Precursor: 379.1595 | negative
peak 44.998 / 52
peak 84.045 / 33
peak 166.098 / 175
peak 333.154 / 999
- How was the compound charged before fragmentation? [M+HCOO]-
- Composition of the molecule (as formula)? C14H21F3N4O2
- SMILES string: CC(C)C(NC(=O)N1CCOC(c2ccnn2C)C1)C(F)(F)F
- What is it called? 2-(1-methyl-1H-pyrazol-5-yl)-N-[(2S)-1,1,1-trifluoro-3-methylbutan-2-yl]morpholine-4-carboxamide
- Instrument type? Orbitrap ID-X
- Which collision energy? 15% (normalized)
